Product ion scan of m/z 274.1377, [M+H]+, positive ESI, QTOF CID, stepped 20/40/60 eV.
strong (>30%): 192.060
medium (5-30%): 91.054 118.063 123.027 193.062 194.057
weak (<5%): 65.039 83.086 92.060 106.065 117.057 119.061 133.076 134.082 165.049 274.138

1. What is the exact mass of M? 273.1300
2. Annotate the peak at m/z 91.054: C7H7+
3. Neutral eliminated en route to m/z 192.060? C6H10
4. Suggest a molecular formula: C15H19N3S
5. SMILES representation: Cc1ccccc1-n1cnnc1SCC1(C)CCC1
